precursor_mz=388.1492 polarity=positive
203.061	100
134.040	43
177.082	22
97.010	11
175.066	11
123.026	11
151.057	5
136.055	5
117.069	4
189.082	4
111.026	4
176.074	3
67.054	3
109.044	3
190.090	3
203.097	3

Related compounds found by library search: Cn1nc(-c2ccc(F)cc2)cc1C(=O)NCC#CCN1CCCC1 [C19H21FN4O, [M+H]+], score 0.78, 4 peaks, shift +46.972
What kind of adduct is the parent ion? [M+H]+
neutral_monoisotopic_mass: 387.1417
Determine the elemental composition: C20H22FN3O2S
Top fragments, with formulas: 203.061 C11H8FN2O+; 177.082 C10H10FN2+; 97.010 C5H5S+
What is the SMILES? Cn1nc(-c2ccc(F)cc2)cc1C(=O)NCCC(CCO)c1cccs1
MS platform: Orbitrap ID-X
CE: 60% (normalized)
